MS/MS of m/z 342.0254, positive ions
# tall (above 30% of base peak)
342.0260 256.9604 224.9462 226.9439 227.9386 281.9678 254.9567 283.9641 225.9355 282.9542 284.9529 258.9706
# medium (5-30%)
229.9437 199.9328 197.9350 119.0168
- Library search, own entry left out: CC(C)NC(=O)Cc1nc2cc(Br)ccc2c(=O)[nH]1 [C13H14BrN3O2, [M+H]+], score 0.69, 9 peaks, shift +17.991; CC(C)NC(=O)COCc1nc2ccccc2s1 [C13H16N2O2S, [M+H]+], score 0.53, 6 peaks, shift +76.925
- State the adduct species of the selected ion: [M+H]+
- Give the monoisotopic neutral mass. 341.0175
- MolecularFormula: C13H13BrFN3O2
- Tentative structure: CC(C)NC(=O)Cc1nc2cc(F)c(Br)cc2c(=O)[nH]1
- Instrument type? Bruker timsTOF Pro 2
- Collision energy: stepped 20/40/60 eV
- CCS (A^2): 168.4
